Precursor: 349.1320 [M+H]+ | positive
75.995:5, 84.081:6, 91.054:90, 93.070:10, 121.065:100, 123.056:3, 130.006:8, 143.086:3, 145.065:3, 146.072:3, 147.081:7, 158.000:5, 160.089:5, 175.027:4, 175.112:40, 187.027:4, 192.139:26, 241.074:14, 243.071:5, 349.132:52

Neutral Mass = 348.1241
Candidate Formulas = C11H21ClN8OS (-0.1 ppm), C13H18F2N4O5 (+0.6 ppm), C15H24O7S (+1.3 ppm), C18H21ClN2O3 (+1.9 ppm), C14H22F5O2P (-8.7 ppm); 90 CHNOPSFCl formulas within 10 ppm
Formula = C18H21ClN2O3
Fragments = 241.074 C11H14ClN2O2+, 192.139 C12H18NO+, 175.112 C12H15O+, 147.081 C10H11O+, 130.006 C5H5ClNO+, 121.065 C8H9O+, 93.070 C7H9+, 91.054 C7H7+
Smiles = COc1ccccc1CC1CCCN1C(=O)Cc1c(C)noc1Cl
Instrument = Bruker timsTOF Pro 2
Collision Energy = stepped 20/40/60 eV
Ccs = 175.6
